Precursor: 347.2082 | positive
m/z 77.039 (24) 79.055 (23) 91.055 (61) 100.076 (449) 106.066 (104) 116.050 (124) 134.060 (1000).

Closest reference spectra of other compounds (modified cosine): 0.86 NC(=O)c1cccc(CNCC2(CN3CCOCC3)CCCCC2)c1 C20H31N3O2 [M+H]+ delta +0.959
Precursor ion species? [M+H]+
Molecular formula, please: C18H26N4O3
Identify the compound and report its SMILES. CNc1ccccc1C(=O)N1CCN(C(=O)CN2CCOCC2)CC1
Common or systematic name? 1-{4-[2-(methylamino)benzoyl]piperazin-1-yl}-2-(morpholin-4-yl)ethan-1-one
Instrument: Bruker timsTOF Pro 2
Collision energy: 40 eV
CCS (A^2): 178.6
